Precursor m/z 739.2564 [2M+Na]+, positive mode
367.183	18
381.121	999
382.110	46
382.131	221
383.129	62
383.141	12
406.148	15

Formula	C19H19FN2O4
Instrument	Bruker timsTOF Pro 2
Collision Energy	20 eV
Ccs	271.4
